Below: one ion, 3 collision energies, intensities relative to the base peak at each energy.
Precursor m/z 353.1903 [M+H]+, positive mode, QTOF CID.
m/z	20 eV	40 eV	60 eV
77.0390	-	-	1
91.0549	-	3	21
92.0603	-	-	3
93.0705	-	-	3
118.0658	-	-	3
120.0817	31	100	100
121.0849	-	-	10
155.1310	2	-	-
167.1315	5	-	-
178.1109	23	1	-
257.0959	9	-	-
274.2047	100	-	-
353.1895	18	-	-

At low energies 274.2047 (C17H26N2O+) dominates the spectrum; 120.0817 (C8H10N+) does so at high energies.
Question: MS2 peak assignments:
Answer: 274.2047 C17H26N2O+; 178.1109 C10H14N2O+; 120.0817 C8H10N+; 91.0549 C7H7+
Question: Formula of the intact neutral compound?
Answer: C18H28N2O3S
Question: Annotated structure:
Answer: Cc1ccccc1N(CC(=O)N(C)C1CCCCCC1)S(C)(=O)=O
